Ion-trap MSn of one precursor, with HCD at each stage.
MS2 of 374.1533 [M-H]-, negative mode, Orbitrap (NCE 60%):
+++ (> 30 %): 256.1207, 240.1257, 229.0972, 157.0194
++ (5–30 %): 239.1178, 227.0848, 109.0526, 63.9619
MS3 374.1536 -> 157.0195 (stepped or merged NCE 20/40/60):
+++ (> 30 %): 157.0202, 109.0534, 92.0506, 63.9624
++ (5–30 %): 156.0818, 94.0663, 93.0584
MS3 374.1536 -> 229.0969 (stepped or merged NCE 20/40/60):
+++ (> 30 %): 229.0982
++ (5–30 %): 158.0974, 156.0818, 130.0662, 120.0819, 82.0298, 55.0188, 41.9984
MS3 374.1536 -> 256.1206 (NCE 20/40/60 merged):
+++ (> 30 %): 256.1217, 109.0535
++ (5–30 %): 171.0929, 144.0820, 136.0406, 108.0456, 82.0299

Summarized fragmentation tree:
C19H24N3O3S- -(C13H17N2O)-> C6H7NO2S-
formula: C19H25N3O3S
smiles: c1(NC(=O)c2[nH]c(C)c(S(=O)(=O)N3CCCC3)c2C)cccc(C)c1C
name: N-(2,3-DIMETHYLPHENYL)-3,5-DIMETHYL-4-(PYRROLIDINE-1-SULFONYL)-1H-PYRROLE-2-CARBOXAMIDE
